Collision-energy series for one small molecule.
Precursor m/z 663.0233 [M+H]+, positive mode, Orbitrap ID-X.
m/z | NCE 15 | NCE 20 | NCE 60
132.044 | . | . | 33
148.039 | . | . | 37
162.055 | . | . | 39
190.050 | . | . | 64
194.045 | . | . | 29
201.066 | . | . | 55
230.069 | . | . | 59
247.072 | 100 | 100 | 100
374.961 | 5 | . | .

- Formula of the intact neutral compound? C27H22N2O10S4
- Class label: Benzenoids > Benzene and substituted derivatives > Diphenylethers
- Give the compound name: Secoemestrin C
- Best-matching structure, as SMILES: COc1ccc(C(=O)OC2C=COC=C3C2N2C(=O)C4SSSSC2(C(=O)N4C)C3O)cc1Oc1cc(C=O)ccc1O
- Organisms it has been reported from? Aspergillus foveolatus
